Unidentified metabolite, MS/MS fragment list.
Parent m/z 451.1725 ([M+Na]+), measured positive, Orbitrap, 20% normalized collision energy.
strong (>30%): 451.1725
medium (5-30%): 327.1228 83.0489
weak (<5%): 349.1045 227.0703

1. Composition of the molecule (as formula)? C24H28O7
2. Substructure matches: ester, benzene ring
3. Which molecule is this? Praeruptorin E
4. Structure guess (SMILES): CC1(C)Oc2ccc3ccc(=O)oc3c2C(OC(=O)CC(C)C)C1OC(=O)C(C)=CC
